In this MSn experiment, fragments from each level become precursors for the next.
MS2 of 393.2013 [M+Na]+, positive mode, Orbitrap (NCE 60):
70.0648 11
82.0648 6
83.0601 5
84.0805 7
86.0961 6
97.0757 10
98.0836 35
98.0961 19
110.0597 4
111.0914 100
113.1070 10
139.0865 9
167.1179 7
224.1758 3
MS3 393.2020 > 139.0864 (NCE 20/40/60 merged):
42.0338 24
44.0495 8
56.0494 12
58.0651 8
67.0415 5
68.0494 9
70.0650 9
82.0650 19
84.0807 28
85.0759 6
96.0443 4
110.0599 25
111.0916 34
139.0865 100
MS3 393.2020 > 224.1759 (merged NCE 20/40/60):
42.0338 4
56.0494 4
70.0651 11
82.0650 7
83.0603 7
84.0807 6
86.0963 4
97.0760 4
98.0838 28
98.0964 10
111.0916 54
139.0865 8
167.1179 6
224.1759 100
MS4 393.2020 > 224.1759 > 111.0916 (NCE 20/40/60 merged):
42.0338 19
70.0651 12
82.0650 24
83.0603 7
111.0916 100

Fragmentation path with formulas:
C19H26N6NaO2+ -(C12H15N4NaO)-> C7H11N2O+
C19H26N6NaO2+ -(C7H4N3NaO)-> C12H22N3O+ -(C6H11NO)-> C6H11N2+
Question: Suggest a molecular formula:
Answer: C19H26N6O2
Question: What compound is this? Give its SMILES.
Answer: O=C(CN1CCN(Cc2nc(-c3ccccn3)no2)CC1)N1CCCCC1
